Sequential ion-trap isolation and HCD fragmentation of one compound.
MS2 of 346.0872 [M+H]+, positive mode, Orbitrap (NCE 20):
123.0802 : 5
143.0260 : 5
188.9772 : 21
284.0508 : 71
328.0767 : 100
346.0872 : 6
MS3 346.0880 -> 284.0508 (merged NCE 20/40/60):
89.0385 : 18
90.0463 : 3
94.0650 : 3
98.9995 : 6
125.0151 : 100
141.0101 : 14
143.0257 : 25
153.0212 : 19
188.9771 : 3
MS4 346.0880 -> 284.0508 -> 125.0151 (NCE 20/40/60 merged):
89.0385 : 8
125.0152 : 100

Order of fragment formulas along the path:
C15H21ClNO4S+ -(C2H6O2)-> C13H15ClNO2S+ -(C6H9NO2S)-> C7H6Cl+
formula: C15H20ClNO4S
smiles: Cc1ccc(Cl)cc1S(=O)(=O)N1CCCC(CCC(=O)O)C1
